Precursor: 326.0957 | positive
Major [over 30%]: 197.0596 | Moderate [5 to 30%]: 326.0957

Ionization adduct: [M+H]+. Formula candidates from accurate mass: C17H15N3O2S (-0.2 ppm), C9H19N5O4S2 (+1.8 ppm), C25H11N (-2.2 ppm), C10H18ClFN5O2P (+4.2 ppm); 31 CHNOPSFCl formulas within 5 ppm. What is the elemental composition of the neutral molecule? C17H15N3O2S. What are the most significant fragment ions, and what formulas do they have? 197.0596 C13H9O2+. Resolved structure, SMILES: CCc1nnc(NC(=O)c2ccc(Oc3ccccc3)cc2)s1. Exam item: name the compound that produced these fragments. N-(5-ethyl-1,3,4-thiadiazol-2-yl)-4-phenoxybenzamide. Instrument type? Orbitrap ID-X. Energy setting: 30% (normalized).
